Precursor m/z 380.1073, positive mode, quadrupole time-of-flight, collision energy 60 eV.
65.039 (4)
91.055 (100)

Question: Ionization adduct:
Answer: [M+H]+
Question: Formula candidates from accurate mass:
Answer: C12H16ClF6N5 (+0.5 ppm), C20H17N3O3S (+2.5 ppm), C20H20ClF2NS (+7.2 ppm); 134 CHNOPSFCl formulas within 10 ppm
Question: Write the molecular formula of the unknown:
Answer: C20H17N3O3S
Question: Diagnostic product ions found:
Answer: 91.055 = benzyl/tropylium
Question: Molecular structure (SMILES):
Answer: Cc1nnc(SCc2cc(=O)oc3cc(O)ccc23)n1Cc1ccccc1
